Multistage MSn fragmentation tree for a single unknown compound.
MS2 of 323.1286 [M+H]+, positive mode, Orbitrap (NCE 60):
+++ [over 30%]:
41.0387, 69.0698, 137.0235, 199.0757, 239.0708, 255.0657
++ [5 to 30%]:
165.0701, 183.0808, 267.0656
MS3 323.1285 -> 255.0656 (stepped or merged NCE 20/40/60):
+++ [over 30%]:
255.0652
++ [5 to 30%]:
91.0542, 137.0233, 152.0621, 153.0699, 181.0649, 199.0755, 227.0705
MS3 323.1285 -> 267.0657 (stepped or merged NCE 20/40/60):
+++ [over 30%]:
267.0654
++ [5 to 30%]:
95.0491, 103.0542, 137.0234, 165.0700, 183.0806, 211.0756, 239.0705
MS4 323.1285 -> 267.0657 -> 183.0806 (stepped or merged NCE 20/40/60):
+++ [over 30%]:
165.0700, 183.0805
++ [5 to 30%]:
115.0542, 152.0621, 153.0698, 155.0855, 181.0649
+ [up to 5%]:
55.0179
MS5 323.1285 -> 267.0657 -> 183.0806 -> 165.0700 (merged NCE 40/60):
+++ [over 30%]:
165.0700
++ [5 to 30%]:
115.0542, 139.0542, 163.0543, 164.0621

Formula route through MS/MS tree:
C20H19O4+ -(C5H8)-> C15H11O4+
C20H19O4+ -(C4H8)-> C16H11O4+
FORMULA: C20H18O4
CLASS: Phenylpropanoids and polyketides > Isoflavonoids > Isoflav-2-enes
SMILES: CC(C)=CCc1cc(-c2coc3cc(O)ccc3c2=O)ccc1O
NAME: Neobavaisoflavone
REPORTED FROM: Cullen corylifolium, Erythrina sigmoidea, Erythrina latissima
